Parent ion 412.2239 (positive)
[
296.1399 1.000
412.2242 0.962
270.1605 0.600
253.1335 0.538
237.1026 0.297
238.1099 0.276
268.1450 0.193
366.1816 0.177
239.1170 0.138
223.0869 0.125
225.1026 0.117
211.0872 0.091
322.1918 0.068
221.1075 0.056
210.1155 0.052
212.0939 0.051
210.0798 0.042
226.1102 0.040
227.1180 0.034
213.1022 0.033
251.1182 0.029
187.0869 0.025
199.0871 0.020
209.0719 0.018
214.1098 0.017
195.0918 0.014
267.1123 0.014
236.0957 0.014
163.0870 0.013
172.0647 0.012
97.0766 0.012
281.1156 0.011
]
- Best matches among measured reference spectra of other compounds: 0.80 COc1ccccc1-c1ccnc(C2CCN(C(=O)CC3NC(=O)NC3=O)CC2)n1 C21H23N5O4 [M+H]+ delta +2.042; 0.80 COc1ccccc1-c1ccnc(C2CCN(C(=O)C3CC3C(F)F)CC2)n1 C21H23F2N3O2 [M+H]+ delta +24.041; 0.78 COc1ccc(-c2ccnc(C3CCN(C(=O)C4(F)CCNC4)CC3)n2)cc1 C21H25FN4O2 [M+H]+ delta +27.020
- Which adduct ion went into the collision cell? [M+H]+
- Elemental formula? C23H29N3O4
- Label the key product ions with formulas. 296.1399 C17H18N3O2+, 270.1605 C16H20N3O+, 253.1335 C16H17N2O+
- Structural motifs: ester; amide; methoxy; benzene ring; piperidine; pyrimidine
- Inferred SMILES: CCOC(=O)C(CC)C(=O)N1CCC(c2nccc(-c3ccccc3OC)n2)CC1
- MS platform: Bruker timsTOF Pro 2
- CE: stepped 20/40/60 eV
- Collision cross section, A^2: 199.8
